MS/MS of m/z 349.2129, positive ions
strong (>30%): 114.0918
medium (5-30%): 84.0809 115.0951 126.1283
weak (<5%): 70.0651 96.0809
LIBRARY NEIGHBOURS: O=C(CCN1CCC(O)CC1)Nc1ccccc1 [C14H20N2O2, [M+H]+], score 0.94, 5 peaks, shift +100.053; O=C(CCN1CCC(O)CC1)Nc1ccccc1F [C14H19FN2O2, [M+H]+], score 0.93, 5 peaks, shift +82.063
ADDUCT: [M+H]+
NEUTRAL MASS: 348.2049
FORMULA: C19H28N2O4
FRAGMENTS: 114.0918 C6H12NO+; 96.0809 C6H10N+; 84.0809 C5H10N+
DIAGNOSTIC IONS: 70.0651 = pyrrolinium (proline/pyrrolidine immonium)
SMILES: COc1cc(C2CCCN2C(=O)CN2CCOC(C)C2)ccc1OC
INSTRUMENT: Bruker timsTOF Pro 2
COLLISION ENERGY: 40 eV
CCS: 186.1
